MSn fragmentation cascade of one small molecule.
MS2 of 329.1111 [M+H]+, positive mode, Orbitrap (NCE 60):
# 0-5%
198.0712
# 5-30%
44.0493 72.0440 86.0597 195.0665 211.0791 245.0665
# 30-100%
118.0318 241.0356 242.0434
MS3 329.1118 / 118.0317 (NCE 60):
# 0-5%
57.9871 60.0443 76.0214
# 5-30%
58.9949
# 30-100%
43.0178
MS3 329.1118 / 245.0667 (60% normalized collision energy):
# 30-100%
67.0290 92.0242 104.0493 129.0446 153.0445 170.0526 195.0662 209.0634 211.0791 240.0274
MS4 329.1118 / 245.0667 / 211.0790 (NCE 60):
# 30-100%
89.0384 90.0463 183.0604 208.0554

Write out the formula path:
C18H18FN2OS+, minus C14H10FN gives C4H8NOS+
Assigned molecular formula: C18H17FN2OS. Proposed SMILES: CC(=O)NCCSc1c(-c2ccc(F)cc2)[nH]c2ccccc12.
